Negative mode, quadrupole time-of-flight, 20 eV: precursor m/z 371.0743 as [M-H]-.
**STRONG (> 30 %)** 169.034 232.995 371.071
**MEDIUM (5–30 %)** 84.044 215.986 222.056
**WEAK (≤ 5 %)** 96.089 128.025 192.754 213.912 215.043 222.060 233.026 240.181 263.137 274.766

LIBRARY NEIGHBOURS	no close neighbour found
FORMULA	C15H20N2O5S2
FRAGMENTS	232.995 C8H9O4S2-; 169.034 C8H9O2S-; 84.044 C4H6NO-
SMILES	Cc1ccc(S(C)(=O)=O)cc1S(=O)(=O)N1CCN(C(=O)C2CC2)C1
